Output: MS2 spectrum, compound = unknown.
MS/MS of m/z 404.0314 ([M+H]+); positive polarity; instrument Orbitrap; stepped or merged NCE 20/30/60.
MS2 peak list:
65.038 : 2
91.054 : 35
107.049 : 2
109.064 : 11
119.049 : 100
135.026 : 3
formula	C19H18BrNO2S
smiles	O(C(=O)c1ccccc1C)c1ccc(Br)cc1C(=S)N1CCCC1
